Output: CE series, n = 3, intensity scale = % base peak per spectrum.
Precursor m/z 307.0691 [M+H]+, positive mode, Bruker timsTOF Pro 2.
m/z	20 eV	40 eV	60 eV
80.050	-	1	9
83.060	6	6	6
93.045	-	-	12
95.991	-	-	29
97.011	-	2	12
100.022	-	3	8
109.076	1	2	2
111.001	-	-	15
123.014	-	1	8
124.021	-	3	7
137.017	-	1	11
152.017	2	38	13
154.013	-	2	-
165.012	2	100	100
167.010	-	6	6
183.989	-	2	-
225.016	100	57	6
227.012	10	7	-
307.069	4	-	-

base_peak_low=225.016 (C9H9N2OS2+); base_peak_high=165.012 (C7H5N2OS+)
Question: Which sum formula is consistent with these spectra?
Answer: C13H14N4OS2
Question: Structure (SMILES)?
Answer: Cc1nccn1CCSc1nc2ccsc2c(=O)n1C
